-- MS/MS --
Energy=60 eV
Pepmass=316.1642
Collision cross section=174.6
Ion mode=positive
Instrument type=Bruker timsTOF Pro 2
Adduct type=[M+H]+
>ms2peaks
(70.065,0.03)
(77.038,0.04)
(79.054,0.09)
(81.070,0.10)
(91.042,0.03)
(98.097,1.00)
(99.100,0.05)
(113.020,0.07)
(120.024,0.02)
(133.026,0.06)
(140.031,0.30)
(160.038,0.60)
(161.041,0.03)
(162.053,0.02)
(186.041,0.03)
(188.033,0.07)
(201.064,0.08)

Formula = C15H20F3N3O
Smiles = Cc1ncc(C(F)(F)F)cc1C(=O)N(C)C1CCCNCC1
